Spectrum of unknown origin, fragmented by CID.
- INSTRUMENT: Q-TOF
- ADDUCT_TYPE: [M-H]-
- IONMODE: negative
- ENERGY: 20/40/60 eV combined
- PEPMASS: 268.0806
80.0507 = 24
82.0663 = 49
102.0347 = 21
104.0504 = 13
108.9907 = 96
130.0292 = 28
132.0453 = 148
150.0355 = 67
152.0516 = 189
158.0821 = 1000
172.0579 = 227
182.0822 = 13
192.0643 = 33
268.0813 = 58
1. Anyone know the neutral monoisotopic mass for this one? 269.0875
2. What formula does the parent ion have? C10H13F3NO4-
3. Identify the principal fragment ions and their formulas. 192.0643 C8H9F3NO-, 172.0579 C8H8F2NO-, 158.0821 C7H12NO3-, 108.9907 C3F3O-, 82.0663 C5H8N-
4. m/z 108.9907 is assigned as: C3F3O-
5. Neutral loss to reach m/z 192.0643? C2H4O3
6. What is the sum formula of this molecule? C10H14F3NO4
7. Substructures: carboxylic acid, amide, methoxy, pyrrolidine, trifluoromethyl
8. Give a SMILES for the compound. N1(C(=O)CC(F)(F)F)CCCC1(COC)C(=O)O
